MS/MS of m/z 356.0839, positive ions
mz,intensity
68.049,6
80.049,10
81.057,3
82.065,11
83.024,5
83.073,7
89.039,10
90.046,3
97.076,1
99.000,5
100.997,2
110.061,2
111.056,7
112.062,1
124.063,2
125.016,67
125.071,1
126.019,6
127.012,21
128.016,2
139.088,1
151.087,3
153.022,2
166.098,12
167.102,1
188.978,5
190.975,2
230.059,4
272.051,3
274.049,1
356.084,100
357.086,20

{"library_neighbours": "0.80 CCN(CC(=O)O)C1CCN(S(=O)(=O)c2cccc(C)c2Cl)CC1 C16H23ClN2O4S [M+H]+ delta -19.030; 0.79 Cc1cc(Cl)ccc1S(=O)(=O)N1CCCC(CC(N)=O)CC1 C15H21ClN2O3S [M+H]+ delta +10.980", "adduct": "[M+H]+", "neutral_mass": "355.0757", "formula": "C15H18ClN3O3S", "fragments": "166.098 C8H12N3O+; 125.016 C7H6Cl+; 89.039 C7H5+; 82.065 C5H8N+; 80.049 C5H6N+", "smiles": "Cc1noc(C2CCCN(S(=O)(=O)c3cccc(Cl)c3C)C2)n1", "name": "1-(3-chloro-2-methylbenzenesulfonyl)-3-(3-methyl-1,2,4-oxadiazol-5-yl)piperidine", "instrument": "Bruker timsTOF Pro 2", "collision_energy": "20/40/60 eV combined", "ccs": "174.9"}
